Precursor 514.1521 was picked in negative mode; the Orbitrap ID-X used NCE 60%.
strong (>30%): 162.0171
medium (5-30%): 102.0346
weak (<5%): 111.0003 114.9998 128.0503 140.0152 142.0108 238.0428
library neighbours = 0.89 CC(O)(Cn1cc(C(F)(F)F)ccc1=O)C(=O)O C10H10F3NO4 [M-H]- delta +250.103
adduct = [M-H]-
candidate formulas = C17H28F2N5O9P (+0.2 ppm), C19H31F6NO4S2 (-1.0 ppm), C27H25ClF3N3O2 (+1.2 ppm), C23H27ClN7O3P (-1.5 ppm); 206 CHNOPSFCl formulas within 5 ppm
formula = C27H25ClF3N3O2
precursor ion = C27H24ClF3N3O2-
fragments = 162.0171 C6H3F3NO-; 142.0108 C6H2F2NO-; 102.0346 C7H4N-
rdbe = 15
class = Phenylpropanoids and polyketides / Stilbenes
smiles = CC(NC(=O)C(C)(C)Oc1ccc(C(F)(F)F)cn1)C(Cc1ccc(Cl)cc1)c1cccc(C#N)c1
